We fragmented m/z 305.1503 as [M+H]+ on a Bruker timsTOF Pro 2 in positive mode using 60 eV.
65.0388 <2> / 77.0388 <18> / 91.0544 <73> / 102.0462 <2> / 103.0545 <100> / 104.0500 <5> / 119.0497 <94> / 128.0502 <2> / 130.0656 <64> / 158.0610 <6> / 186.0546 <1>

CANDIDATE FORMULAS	C16H26ClFS (+0.8 ppm), C16H20N2O4 (+2.4 ppm), C16H20F4O (-6.6 ppm), C11H18F2N6O2 (-9.6 ppm); 29 CHNOPSFCl formulas within 10 ppm
FORMULA	C16H20N2O4
FRAGMENTS	158.0610 C10H8NO+, 130.0656 C9H8N+, 91.0544 C7H7+, 77.0388 C6H5+
RDBE	8
GROUPS	amide, alcohol, methoxy, benzene ring
SMILES	COCC(O)CN(C)C(=O)c1ncoc1-c1ccc(C)cc1
